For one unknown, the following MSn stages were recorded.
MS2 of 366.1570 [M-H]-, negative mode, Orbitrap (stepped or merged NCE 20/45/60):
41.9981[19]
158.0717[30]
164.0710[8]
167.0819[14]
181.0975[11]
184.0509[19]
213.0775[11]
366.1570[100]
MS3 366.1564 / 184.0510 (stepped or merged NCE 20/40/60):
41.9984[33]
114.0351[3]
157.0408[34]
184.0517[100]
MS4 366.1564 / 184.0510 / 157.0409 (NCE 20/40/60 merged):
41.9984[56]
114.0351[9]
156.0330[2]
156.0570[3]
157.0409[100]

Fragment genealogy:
C19H20N5O3-, minus C9H14N2O2 gives C10H6N3O-, minus CHN gives C9H5N2O-
1. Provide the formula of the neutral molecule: C19H21N5O3
2. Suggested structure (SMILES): O=C(CN1C(=O)NC2(CCCCC2)C1=O)Nc1cccc(-c2cn[nH]c2)c1
